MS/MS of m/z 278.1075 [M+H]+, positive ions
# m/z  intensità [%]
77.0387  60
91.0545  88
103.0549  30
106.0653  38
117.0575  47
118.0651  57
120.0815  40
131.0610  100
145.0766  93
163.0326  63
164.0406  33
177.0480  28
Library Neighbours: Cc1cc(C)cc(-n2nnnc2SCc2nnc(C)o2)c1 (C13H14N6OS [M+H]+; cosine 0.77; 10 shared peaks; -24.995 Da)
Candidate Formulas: C6H14F3N5O4 (+1.6 ppm), C12H15N5OS (+1.8 ppm), C9H16FN5O2S (-2.3 ppm), C11H20ClN3OS (-4.8 ppm), C13H16N3O2P (+8.0 ppm); 25 CHNOPSFCl formulas within 10 ppm
Formula: C12H15N5OS
Fragments: 103.0549 C8H7+; 91.0545 C7H7+; 77.0387 C6H5+
Smiles: Cc1cccc(C)c1-n1nnnc1SC(C)C(N)=O
Instrument: Bruker timsTOF Pro 2
Collision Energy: 60 eV
Ccs: 158.2
